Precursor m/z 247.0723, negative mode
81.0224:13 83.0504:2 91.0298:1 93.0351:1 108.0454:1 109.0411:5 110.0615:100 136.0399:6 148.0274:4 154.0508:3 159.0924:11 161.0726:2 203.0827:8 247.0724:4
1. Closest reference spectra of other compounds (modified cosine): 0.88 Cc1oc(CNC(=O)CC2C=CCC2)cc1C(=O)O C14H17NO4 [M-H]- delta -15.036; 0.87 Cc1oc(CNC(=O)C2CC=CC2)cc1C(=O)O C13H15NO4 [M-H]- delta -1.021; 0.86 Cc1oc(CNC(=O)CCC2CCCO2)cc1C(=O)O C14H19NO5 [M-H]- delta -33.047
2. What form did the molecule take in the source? [M-H]-
3. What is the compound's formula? C12H12N2O4
4. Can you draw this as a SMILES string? Cc1oc(CNC(=O)c2ccc[nH]2)cc1C(=O)O
5. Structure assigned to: 2-methyl-5-{[(1H-pyrrol-2-yl)formamido]methyl}furan-3-carboxylic acid
6. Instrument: Bruker timsTOF Pro 2
7. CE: stepped 20/40/60 eV
8. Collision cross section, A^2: 167.8
